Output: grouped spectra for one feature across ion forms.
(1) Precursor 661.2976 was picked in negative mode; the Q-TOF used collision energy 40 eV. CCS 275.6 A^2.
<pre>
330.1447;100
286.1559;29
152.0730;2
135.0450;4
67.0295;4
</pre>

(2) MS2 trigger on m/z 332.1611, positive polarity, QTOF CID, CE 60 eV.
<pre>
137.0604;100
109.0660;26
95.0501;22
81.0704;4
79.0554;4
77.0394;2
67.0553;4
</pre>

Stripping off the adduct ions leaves 331.1524 from 661.2976 as [2M-H]-; 331.1538 from 332.1611 as [M+H]+.
Identify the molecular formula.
C17H21N3O4
Fragment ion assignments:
from the [2M-H]- precursor, 330.1447 C17H20N3O4-; 286.1559 C16H20N3O2-; 135.0450 C8H7O2-; 67.0295 C3H3N2-
Enter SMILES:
Cc1c(C)oc(C)c1C(=O)N1CCC(n2cc(C(=O)O)cn2)CC1
